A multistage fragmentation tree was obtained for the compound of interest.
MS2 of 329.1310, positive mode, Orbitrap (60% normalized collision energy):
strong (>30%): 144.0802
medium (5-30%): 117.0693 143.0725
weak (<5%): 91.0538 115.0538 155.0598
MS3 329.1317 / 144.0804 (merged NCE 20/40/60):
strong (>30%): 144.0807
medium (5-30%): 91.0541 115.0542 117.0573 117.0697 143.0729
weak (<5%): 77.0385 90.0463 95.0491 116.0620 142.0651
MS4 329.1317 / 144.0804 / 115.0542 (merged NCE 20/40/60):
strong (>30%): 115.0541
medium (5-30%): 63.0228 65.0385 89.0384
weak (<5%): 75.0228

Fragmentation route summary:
C18H21N2O2S+, minus C8H11NO2S gives C10H10N+, minus CH3N gives C9H7+
Question: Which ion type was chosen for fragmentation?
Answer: [M+H]+
Question: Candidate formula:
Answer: C18H20N2O2S
Question: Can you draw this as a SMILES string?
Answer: Cc1ccc(S(=O)(=O)N(C)CCc2c[nH]c3ccccc23)cc1
